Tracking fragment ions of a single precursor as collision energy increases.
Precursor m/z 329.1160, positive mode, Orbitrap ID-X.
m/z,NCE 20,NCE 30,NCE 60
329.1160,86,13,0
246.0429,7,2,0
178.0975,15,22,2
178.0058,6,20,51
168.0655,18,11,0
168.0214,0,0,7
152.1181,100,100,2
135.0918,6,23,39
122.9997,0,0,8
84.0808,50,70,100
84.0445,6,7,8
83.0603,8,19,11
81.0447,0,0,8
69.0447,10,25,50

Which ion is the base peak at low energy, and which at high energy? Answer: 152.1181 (C8H14N3+) and 84.0808 (C5H10N+), respectively.
Adduct	[M+H]+
Fragments	178.0975 C9H12N3O+, 178.0058 C9H5ClNO+, 152.1181 C8H14N3+, 135.0918 C8H11N2+, 84.0808 C5H10N+, 83.0603 C4H7N2+, 69.0447 C3H5N2+
Formula	C17H17ClN4O
Smiles	c1cnc(C2CCCCN2C(=O)c2cc3cc(Cl)ccc3[nH]2)[nH]1
